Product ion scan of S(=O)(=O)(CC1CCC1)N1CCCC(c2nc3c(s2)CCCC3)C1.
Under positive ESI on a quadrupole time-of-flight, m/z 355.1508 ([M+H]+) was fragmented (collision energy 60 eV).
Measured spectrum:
140.0532 <23> (C7H10NS+); 152.0531 <32> (C8H10NS+); 153.0607 <23> (C8H11NS+); 154.0686 <15> (C8H12NS+); 166.0689 <100> (C9H12NS+); 192.0844 <21> (C11H14NS+); 194.1000 <57> (C11H16NS+); 221.1115 <16> (C12H17N2S+)
CCS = 182.0
